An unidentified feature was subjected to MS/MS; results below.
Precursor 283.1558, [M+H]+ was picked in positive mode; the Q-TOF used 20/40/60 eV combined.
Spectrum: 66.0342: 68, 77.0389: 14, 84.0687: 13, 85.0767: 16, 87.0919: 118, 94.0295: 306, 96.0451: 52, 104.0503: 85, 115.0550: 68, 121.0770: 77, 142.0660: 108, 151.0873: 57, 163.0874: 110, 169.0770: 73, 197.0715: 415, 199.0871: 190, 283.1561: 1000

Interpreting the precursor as [M+H]+ gives M = 283.1558 - 1.0073, i.e. 282.1485 Da.
With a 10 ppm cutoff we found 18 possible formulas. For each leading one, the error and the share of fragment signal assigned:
C8H20ClFN8 +0.6 ppm, 62%
C16H18N4O +1.6 ppm, 100%
C13H19FN4O2 -2.4 ppm, 56%
C14H23N2O2P -4.2 ppm, 56%
C9H15FN10 +7.1 ppm, 77%
With C16H18N4O, the peak at m/z 94.0295 becomes C5H4NO+; with C9H15FN10 it stays unassigned.
Note: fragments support C16H18N4O best. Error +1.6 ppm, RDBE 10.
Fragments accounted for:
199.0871 C12H11N2O+, loss of C4H8N2
197.0715 C12H9N2O+, loss of C4H10N2
169.0770 C11H9N2+, loss of C5H10N2O
94.0295 C5H4NO+, loss of C11H15N3
87.0919 C4H11N2+, loss of C12H8N2O
Proposed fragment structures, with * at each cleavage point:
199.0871 *C(=O)c1cnc(-c2ccccc2)nc1C
197.0715 *C(=O)c1cnc(-c2ccccc2)nc1C
169.0770 *c1cnc(-c2ccccc2)nc1C
87.0919 *N1CCNCC1
Structure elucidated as Cc1nc(-c2ccccc2)ncc1C(=O)N1CCNCC1; its formula is C16H18N4O.
